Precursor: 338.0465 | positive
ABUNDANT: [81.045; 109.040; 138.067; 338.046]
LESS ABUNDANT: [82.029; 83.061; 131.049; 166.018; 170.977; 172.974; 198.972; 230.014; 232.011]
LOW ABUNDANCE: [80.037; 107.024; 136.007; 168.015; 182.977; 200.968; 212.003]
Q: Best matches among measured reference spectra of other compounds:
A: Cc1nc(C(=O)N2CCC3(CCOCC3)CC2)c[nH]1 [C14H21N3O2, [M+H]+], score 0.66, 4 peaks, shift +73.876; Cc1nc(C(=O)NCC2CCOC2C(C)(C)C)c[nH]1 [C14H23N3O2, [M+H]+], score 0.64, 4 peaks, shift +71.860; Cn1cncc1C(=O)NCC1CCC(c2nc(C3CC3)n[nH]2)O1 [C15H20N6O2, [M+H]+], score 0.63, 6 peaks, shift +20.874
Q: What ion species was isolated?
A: [M+H]+
Q: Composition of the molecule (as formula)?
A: C15H13Cl2N3O2
Q: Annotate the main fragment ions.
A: 230.014 C10H10Cl2NO+; 170.977 C8H5Cl2+; 138.067 C6H8N3O+; 109.040 C5H5N2O+; 81.045 C4H5N2+
Q: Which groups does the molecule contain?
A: amide, alcohol, benzene ring, aryl chloride
Q: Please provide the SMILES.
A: c1(Cl)cc(Cl)c2c(c1)C(N(C)C(=O)c1ccnnc1)C(O)C2
Q: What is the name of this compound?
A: N-(4,6-dichloro-2-hydroxy-2,3-dihydro-1H-inden-1-yl)-N-methylpyridazine-4-carboxamide
Q: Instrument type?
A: Bruker timsTOF Pro 2
Q: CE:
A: stepped 20/40/60 eV
Q: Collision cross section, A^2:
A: 182.1
